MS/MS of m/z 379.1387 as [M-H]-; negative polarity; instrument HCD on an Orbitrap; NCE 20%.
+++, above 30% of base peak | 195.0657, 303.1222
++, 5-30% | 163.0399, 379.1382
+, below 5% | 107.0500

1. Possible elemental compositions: C14H25ClN4O6 (-0.8 ppm), C12H21FN6O7 (+1.1 ppm), C12H25Cl2F3N6 (-2.7 ppm), C19H24O8 (-3.0 ppm), C17H23F3O6 (+3.4 ppm); 56 CHNOPSFCl formulas within 5 ppm
2. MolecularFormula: C19H24O8
3. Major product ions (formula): 303.1222 C17H19O5-; 195.0657 C10H11O4-; 163.0399 C9H7O3-; 107.0500 C7H7O-
4. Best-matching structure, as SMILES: COC(=O)c1c(C)cc(OC2=C(C)C(=O)C(O)C(C)(OC)C2O)c(C)c1O
5. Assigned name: methyl 4-(4,6-dihydroxy-5-methoxy-2,5-dimethyl-3-oxocyclohexen-1-yl)oxy-2-hydroxy-3,6-dimethylbenzoate
